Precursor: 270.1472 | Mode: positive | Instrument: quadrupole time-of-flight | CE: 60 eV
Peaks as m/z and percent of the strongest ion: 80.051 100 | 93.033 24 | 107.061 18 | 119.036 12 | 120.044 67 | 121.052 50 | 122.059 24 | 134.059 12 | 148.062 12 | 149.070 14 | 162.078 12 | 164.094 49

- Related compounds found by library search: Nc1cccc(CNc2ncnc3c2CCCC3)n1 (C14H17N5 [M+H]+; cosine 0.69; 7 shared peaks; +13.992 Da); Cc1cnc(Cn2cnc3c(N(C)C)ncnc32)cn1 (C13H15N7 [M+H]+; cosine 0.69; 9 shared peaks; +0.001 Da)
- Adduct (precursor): [M+H]+
- Based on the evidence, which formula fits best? C13H15N7
- Structure, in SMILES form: Cc1ncc(Cn2cnc3c(N(C)C)ncnc32)cn1
